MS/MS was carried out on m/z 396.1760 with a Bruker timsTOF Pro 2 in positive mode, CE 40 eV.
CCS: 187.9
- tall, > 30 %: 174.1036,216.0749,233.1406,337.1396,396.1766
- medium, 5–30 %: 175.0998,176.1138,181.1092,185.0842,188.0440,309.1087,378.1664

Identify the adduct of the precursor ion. [M+H]+. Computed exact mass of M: 395.1681. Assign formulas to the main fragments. 337.1396 C15H16F3N6+; 233.1406 C12H17N4O+; 216.0749 C9H9F3N3+. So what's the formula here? C17H20F3N7O. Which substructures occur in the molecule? amide, aniline nitrogen, pyrrolidine, pyrimidine, trifluoromethyl. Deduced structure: CNC(=O)c1nc(C)c(C)c(N2CCC(Nc3nccc(C(F)(F)F)n3)C2)n1.
